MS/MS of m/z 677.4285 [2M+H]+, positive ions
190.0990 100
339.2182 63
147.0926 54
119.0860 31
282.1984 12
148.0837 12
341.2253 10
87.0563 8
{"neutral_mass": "338.2107", "formula": "C20H26N4O", "fragments": "339.2182 C20H27N4O+; 190.0990 C10H12N3O+; 147.0926 C9H11N2+; 119.0860 C9H11+; 87.0563 C3H7N2O+", "groups": "urea; benzene ring; pyrimidine", "smiles": "Cc1ncc2c(n1)CCCC2NC(=O)N(C)Cc1c(C)cccc1C", "instrument": "Bruker timsTOF Pro 2", "collision_energy": "60 eV", "ccs": "246.9"}
